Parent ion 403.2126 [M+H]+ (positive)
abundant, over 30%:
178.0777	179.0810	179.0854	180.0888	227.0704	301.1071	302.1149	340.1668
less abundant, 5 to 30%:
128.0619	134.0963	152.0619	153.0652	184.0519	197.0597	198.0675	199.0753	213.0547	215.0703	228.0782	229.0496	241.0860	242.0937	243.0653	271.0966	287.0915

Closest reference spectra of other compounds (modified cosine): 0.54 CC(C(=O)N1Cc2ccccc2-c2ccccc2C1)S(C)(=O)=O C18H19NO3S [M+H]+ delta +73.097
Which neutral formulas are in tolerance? C17H31F4N2O2P (-1.5 ppm), C17H26N10S (-2.3 ppm), C23H30O6 (+2.7 ppm), C11H31ClN10O2S (+3.1 ppm), C17H23FN10O (+3.2 ppm); 45 CHNOPSFCl formulas within 5 ppm
Provide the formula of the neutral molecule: C23H30O6
To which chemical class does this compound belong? Tannins / Hydrolyzable tannins
Compound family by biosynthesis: Shikimates and Phenylpropanoids / Lignans
What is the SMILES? c12cc(OC)c(OC)c(OC)c1-c1c(cc(OC)c(OC)c1O)CC(C)C(C)C2
Known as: Schisanhenol
Family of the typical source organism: Schisandraceae
Which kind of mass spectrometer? Orbitrap ID-X, MSn scans merged into one pseudo-MS2
CE: NCE 20/30/40/60 merged
